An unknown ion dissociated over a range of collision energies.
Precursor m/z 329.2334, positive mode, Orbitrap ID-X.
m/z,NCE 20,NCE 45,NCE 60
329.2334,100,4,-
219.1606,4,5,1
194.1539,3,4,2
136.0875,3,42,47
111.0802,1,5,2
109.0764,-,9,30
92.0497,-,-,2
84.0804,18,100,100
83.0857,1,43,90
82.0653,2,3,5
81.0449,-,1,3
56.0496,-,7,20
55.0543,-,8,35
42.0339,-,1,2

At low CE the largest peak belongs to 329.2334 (C19H29N4O+); by high CE, 84.0804 (C5H10N+) is largest.
1. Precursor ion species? [M+H]+
2. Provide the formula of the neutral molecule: C19H28N4O
3. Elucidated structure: C1CN(C(=O)C2CCCCC2)CCC1N(c1ccncn1)C1CC1
